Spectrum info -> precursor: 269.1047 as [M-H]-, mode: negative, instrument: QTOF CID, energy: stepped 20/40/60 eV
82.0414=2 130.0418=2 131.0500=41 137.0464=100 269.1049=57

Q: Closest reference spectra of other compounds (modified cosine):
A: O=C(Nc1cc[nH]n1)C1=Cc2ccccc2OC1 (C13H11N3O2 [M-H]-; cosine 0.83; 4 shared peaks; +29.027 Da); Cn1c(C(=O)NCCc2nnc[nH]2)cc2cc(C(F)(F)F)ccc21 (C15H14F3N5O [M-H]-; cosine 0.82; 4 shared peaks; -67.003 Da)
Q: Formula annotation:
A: C14H14N4O2
Q: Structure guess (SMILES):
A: Cc1ccc2oc(C(=O)NCCc3nnc[nH]3)cc2c1
